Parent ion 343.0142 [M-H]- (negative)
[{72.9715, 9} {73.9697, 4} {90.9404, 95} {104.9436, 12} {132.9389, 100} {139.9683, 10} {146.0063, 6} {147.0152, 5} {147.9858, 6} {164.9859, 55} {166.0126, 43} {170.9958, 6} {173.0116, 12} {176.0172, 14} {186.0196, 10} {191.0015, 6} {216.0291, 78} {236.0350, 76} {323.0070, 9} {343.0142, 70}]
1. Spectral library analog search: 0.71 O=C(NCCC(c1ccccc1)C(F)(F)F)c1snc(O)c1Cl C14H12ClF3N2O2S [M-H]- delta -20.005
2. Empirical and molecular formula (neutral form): C11H12ClF3N2O3S
3. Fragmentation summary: 323.0070 C11H10ClF2N2O3S-, 166.0126 C5H3F3NO2-, 146.0063 C5H2F2NO2-, 132.9389 C3ClNOS-, 104.9436 C2ClNS-
4. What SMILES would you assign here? O=C(NC(CC1CCCO1)C(F)(F)F)c1snc(O)c1Cl
5. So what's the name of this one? 4-chloro-3-hydroxy-N-[1,1,1-trifluoro-3-(oxolan-2-yl)propan-2-yl]-1,2-thiazole-5-carboxamide
6. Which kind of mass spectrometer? Bruker timsTOF Pro 2
7. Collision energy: 40 eV
8. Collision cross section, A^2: 182.7
